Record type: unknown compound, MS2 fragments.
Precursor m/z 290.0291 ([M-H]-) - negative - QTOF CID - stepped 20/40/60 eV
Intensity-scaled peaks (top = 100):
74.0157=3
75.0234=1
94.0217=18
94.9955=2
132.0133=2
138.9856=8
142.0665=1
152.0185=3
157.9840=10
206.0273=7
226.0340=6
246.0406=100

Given [M-H]-, one obtains M = 290.0291 + 1.0073 = 291.0364 Da.
Q: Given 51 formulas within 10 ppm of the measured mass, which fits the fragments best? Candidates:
C14H10FNO3S -0.6 ppm, 100%
C9H10F5NO2S +3.9 ppm, 100%
C11H11F2NO4S -4.5 ppm, 100%
C7H7F2N7O2S +4.7 ppm, 100%
C9H13N3O4S2 +5.6 ppm, 100%
Equal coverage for C11H11F2NO4S and C9H13N3O4S2 in the MS/MS; the formula we report is C11H11F2NO4S (-4.5 ppm, RDBE 6).
Fragment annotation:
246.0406 C10H10F2NO2S-, loss of carbon dioxide (CO2)
226.0340 C10H9FNO2S-, loss of CHFO2
157.9840 C6H3FO2S-, loss of C5H7FNO2
138.9856 C6H3O2S-, loss of C5H7F2NO2
94.0217 C6H3F-, loss of C5H7FNO4S
Verdict: O=C(O)c1ccc(S(=O)(=O)N2CCC(F)C2)cc1F (formula C11H11F2NO4S).
